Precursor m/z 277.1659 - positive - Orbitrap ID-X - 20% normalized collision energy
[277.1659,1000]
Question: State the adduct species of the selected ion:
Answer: [M+H]+
Question: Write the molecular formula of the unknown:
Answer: C14H20N4O2
Question: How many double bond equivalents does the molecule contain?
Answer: 7
